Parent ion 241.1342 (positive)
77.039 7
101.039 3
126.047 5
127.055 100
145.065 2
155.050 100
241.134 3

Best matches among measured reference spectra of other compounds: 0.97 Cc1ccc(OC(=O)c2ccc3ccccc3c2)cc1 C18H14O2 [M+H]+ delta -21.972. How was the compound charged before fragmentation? [M+H]+. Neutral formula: C15H16N2O. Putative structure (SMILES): O=C(c1ccc2ccccc2c1)N1CCNCC1. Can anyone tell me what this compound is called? 1-(naphthalene-2-carbonyl)piperazine. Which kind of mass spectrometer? Bruker timsTOF Pro 2. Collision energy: stepped 20/40/60 eV. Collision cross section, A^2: 156.6.
